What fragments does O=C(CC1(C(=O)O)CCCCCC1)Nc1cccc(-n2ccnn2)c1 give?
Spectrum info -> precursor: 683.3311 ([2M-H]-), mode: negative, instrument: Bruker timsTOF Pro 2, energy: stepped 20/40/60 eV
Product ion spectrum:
above 30% of base peak: m/z 341.163
5-30%: m/z 323.151, 181.087, 159.068
below 5%: m/z 295.145
CCS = 251.3
